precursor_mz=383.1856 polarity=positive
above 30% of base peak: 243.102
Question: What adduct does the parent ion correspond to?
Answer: [M+H]+
Question: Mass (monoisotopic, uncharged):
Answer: 382.1780
Question: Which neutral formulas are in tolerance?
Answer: C23H26O5 (+0.8 ppm), C17H19FN10 (+1.3 ppm), C18H29F3O3S (-1.6 ppm), C11H26F4N6O2S (+2.4 ppm), C18H35ClO2S2 (+4.2 ppm); 38 CHNOPSFCl formulas within 5 ppm
Question: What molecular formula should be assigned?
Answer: C23H26O5
Question: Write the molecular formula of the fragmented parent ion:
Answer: C23H27O5+
Question: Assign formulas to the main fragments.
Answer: 243.102 C15H15O3+
Question: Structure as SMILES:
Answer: CC1(C)CC(=O)C2=C(C1)OC1=C(C(=O)CC(C)(C)C1)C2c1ccc(O)cc1O
Question: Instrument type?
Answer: Orbitrap ID-X
Question: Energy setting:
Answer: NCE 30%
